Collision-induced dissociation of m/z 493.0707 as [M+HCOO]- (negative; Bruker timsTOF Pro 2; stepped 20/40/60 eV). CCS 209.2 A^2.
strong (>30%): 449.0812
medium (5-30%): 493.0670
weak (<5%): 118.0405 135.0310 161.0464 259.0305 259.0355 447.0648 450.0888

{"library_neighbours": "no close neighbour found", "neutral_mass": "448.0721", "formula": "C18H17ClN6O4S", "fragments": "449.0812 C18H18ClN6O4S-, 161.0464 C7H5N4O-", "smiles": "NC(=O)c1cnn2c(C(=O)N3CCN(S(=O)(=O)c4ccccc4Cl)CC3)ccnc12"}
